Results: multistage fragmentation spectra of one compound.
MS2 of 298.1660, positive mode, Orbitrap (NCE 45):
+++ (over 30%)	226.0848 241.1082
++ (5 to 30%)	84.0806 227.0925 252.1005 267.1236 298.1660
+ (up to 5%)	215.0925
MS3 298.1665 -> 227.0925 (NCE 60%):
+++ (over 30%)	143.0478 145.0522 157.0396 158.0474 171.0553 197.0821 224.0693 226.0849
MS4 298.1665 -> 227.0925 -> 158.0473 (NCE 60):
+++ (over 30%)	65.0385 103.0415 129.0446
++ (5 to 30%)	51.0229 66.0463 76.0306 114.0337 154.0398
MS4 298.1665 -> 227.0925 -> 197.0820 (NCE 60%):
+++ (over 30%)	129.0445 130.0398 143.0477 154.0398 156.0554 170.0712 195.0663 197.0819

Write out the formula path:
C16H20N5O+ -(C4H9N)-> C12H11N4O+ -(CH2O)-> C11H9N4+
{"adduct": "[M+H]+", "formula": "C16H19N5O", "smiles": "n1nc2c(cc1N1CCN(C)CC1)N(C)c1ccccc1O2", "name": "Pipofezine"}
